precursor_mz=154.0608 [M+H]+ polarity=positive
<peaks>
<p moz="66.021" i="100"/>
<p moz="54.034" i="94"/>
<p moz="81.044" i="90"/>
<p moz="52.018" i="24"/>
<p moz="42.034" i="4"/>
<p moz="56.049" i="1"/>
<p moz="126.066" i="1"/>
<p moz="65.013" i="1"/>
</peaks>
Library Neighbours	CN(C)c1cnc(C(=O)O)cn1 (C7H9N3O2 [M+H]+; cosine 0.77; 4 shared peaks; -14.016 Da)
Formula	C6H7N3O2
Fragments	81.044 C4H5N2+
Rdbe	5
Groups	carboxylic acid
Name	5-(methylamino)pyrazine-2-carboxylic acid
Smiles	CNc1cnc(C(=O)O)cn1
Instrument	Orbitrap ID-X
Collision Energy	60% (normalized)
